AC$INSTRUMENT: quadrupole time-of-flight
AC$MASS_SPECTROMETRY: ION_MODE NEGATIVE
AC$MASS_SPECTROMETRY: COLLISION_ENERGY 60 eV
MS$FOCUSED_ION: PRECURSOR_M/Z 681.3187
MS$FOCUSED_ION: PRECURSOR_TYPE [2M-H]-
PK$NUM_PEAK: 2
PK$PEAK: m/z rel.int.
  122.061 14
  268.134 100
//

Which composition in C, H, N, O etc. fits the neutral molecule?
C20H23NO4
Which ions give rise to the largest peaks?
268.134 C17H18NO2-, 122.061 C7H8NO-
Q: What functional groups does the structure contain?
carboxylic acid, amide, benzene ring
Resolved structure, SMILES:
Cc1ccc(C(C)C(=O)Nc2ccc(C)c(OC(C)C(=O)O)c2)cc1
